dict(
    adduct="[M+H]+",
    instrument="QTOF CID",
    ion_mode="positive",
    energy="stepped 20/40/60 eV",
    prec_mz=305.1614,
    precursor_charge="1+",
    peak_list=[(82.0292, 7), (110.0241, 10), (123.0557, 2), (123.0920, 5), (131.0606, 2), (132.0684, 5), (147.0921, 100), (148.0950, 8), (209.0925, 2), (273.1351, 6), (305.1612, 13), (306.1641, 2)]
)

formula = C15H20N4O3
smiles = COC1CC(c2nc(C)c(C)[nH]2)N(C(=O)c2ocnc2C)C1
